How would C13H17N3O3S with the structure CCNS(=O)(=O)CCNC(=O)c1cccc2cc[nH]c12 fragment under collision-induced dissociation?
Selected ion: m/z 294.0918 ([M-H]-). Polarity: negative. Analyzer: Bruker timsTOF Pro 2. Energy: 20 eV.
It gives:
93.002:7 108.012:7 134.029:7 141.045:4 159.057:100 294.093:14
